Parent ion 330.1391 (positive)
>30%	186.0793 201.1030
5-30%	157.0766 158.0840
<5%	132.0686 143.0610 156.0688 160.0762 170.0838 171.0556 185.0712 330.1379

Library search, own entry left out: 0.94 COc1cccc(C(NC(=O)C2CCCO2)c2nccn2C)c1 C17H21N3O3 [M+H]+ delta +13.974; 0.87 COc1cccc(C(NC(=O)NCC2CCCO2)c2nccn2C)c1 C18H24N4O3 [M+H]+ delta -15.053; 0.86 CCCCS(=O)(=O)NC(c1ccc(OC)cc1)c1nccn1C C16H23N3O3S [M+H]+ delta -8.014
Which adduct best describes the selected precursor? [M+H]+
Formulas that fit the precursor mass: C14H26Cl2FNO2 (-1.9 ppm), C16H25ClNO2P (+2.1 ppm), C16H19N5OS (+2.4 ppm), C21H16FN3 (-3.0 ppm), C11H25FN3O3PS (-6.1 ppm); 46 CHNOPSFCl formulas within 10 ppm
What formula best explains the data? C16H19N5OS
Give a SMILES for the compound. CCc1nsc(NC(c2cccc(OC)c2)c2nccn2C)n1
Instrument: Bruker timsTOF Pro 2
CE: stepped 20/40/60 eV
Collision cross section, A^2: 177.7
